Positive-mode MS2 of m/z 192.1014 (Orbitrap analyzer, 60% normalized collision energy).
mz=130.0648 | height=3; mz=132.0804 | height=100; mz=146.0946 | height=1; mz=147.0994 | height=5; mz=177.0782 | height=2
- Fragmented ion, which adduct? [M+H]+
- Neutral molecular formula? C11H13NO2
- Formula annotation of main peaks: 132.0804 C9H10N+
- Canonical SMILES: CN1CCc2cc(CC(=O)O)ccc21
